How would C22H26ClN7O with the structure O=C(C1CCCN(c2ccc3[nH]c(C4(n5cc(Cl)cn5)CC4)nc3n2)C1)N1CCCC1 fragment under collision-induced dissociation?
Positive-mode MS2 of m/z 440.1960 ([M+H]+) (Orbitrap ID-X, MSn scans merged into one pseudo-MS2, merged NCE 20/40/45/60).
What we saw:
strong (>30%): 239.1295 [C14H15N4+] 267.1243 [C15H15N4O+] 211.0982 [C12H11N4+]
medium (5-30%): 341.1277 [C17H18ClN6+] 440.1964 [C22H27ClN7O+] 174.0665 197.0824 [C11H9N4+] 185.0824 [C10H9N4+] 369.1225 [C18H18ClN6O+] 156.0557 [C9H6N3+] 210.0904 199.0981 [C11H11N4+] 209.0825 [C12H9N4+] 67.0543 [C5H7+]
weak (<5%): 301.0968 [C14H14ClN6+] 172.0746
